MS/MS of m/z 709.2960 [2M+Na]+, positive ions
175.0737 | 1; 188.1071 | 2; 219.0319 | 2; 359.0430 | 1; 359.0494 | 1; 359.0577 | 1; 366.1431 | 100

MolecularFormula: C18H21N3O4. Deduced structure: C1(c2nc(C)no2)CC(O)CN1C(=O)c1ccccc1OC1CCC1. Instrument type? Bruker timsTOF Pro 2. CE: 60 eV. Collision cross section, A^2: 253.7.
